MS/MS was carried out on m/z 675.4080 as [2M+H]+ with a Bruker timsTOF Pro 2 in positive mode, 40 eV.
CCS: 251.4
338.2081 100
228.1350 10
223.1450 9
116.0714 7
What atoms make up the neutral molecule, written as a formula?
C17H27N3O4
2D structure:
O=C(O)C1CCN(C(=O)NC2CCN(C(=O)C3CCCCC3)C2)C1
